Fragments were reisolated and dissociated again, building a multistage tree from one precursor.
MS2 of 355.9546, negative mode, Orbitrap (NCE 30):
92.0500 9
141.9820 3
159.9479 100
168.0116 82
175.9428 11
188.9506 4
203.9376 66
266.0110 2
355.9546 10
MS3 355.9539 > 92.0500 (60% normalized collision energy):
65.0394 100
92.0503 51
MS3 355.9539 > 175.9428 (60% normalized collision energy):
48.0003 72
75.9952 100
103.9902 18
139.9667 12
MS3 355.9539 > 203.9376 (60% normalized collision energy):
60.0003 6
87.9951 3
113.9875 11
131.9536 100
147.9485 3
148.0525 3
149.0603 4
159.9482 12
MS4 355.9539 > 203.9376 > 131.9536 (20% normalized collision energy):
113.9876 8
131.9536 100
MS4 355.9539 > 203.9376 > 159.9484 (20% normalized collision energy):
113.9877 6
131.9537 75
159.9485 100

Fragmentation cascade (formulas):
C14H8Cl2NO4S- -(C8H2Cl2O4S)-> C6H6N-
Adduct	[M-H]-
Formula	C14H9Cl2NO4S
Smiles	O=C(c1cc(Cl)c(O)c(Cl)c1)N1CS(=O)(=O)c2ccccc21
Name	Dotinurad
